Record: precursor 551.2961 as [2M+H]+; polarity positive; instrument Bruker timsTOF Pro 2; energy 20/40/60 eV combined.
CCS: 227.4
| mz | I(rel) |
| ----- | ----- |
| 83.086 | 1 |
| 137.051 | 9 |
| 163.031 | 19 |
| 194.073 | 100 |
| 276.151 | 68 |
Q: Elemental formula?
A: C15H18FN3O
Q: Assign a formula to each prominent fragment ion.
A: 276.151 C15H19FN3O+, 194.073 C9H9FN3O+, 137.051 C7H6FN2+
Q: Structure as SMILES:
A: CN(C(=O)c1ccc2[nH]cnc2c1F)C1(C)CCCC1
Q: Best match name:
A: 4-fluoro-N-methyl-N-(1-methylcyclopentyl)-1H-1,3-benzodiazole-5-carboxamide
